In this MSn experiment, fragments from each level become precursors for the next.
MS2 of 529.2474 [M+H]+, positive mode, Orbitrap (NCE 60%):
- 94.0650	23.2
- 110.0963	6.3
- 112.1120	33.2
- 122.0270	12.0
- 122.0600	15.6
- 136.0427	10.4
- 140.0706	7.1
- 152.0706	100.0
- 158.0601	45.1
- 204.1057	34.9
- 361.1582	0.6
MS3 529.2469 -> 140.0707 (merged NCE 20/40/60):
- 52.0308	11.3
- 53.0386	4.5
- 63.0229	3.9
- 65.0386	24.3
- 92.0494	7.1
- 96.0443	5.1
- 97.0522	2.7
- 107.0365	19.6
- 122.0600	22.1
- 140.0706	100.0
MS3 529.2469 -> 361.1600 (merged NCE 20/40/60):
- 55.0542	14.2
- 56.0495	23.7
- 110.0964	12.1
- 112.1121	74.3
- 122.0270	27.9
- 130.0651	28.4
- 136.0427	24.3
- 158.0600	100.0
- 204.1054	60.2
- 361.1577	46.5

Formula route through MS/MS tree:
C27H37N4O5S+ -(C20H27N3O3S)-> C7H10NO2+
formula	C27H36N4O5S
smiles	CCS(=O)(=O)N1CCC(C(C)n2c(C)c(C(=O)NCc3c(OC)cc(C)[nH]c3=O)c3ccccc32)CC1
